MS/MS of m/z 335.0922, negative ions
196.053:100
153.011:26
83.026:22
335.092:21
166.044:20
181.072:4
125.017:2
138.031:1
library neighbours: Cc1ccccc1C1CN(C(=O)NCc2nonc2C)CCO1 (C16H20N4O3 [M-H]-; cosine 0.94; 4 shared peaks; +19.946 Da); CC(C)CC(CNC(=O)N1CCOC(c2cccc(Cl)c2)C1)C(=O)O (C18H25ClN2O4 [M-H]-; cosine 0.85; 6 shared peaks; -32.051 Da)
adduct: [M-H]-
formula: C15H17ClN4O3
fragments: 196.053 C10H11ClNO-; 181.072 C7H9N4O2-; 166.044 C9H9ClN-; 153.011 C8H6ClO-; 83.026 C3H3N2O-
smiles: Cc1nonc1CNC(=O)N1CCOC(c2ccc(Cl)cc2)C1
instrument: Bruker timsTOF Pro 2
collision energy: 20 eV
ccs: 180.0
